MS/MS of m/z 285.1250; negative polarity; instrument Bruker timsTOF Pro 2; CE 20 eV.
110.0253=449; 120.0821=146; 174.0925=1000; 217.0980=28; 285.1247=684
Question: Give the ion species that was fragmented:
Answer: [M-H]-
Question: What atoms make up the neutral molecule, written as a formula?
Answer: C16H18N2O3
Question: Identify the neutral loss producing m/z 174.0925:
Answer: C5H5NO2
Question: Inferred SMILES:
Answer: Cc1ccc(NC(=O)CCNC(=O)c2ccco2)cc1C
Question: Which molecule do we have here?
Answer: N-(3,4-dimethylphenyl)-3-[(furan-2-yl)formamido]propanamide
